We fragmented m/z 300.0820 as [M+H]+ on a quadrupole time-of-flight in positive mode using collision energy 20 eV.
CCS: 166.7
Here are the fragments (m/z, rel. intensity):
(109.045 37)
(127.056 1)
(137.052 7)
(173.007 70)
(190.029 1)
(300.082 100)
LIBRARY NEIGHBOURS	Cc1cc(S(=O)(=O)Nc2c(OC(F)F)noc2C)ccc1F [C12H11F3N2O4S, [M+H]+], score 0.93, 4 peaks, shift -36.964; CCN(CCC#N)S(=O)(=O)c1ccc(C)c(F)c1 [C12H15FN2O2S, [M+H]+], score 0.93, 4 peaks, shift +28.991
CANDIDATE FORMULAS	C12H11F6NO (+0.8 ppm), C12H14FN3O3S (+2.5 ppm), C23H9N (+4.1 ppm), C10H11F2N7S (-5.8 ppm), C7H12F3N7OS (-9.7 ppm); 46 CHNOPSFCl formulas within 10 ppm
FORMULA	C12H14FN3O3S
PRECURSOR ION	C12H15FN3O3S+
SMILES	Cc1ccc(S(=O)(=O)Nc2nnc(C(C)C)o2)cc1F
